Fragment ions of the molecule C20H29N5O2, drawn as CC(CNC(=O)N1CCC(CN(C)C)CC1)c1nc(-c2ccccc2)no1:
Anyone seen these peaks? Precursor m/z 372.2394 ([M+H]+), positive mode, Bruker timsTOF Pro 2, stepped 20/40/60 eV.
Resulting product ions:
mz,intensity,formula
81.070,2,C6H9+
84.045,4,C4H6NO+
96.081,3,C6H10N+
98.097,100,C6H12N+
112.040,2,
119.061,9,C7H7N2+
124.076,8,C7H10NO+
143.155,47,C8H19N2+
145.040,8,C8H5N2O+
169.135,35,C9H17N2O+
187.088,2,C11H11N2O+
230.094,20,C12H12N3O2+
327.183,19,C18H23N4O2+
372.240,89,C20H30N5O2+
CCS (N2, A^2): 185.2
